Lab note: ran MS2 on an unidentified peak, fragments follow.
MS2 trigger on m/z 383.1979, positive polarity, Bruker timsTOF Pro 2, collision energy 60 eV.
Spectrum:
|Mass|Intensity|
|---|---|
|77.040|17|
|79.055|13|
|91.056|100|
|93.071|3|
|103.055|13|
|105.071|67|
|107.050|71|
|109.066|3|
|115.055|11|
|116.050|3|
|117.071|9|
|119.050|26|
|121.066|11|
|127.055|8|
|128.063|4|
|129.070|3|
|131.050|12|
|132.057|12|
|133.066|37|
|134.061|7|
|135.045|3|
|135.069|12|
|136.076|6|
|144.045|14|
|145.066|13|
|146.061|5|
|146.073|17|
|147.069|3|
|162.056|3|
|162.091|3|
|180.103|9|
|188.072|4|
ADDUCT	[M+H]+
NEUTRAL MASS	382.1893
PRECURSOR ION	C22H27N2O4+
FRAGMENTS	107.050 C7H7O+; 105.071 C8H9+; 91.056 C7H7+
DIAGNOSTIC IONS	91.056 = benzyl/tropylium, 77.040 = phenyl
FORMULA	C22H26N2O4
RDBE	11
GROUPS	phenol, urea, benzene ring, morpholine
SMILES	O=C(NCc1ccccc1OC1CCC1)N1CCOC(c2cccc(O)c2)C1
NAME	N-[(2-cyclobutoxyphenyl)methyl]-2-(3-hydroxyphenyl)morpholine-4-carboxamide
